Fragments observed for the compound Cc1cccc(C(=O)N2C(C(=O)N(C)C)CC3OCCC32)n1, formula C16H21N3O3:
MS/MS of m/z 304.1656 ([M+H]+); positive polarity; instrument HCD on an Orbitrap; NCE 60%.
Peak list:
65.0383 44 C5H5+
92.0492 118 C6H6N+
110.0597 999 C6H8NO+
133.0758 69 C8H9N2+
138.0547 138 C7H8NO2+
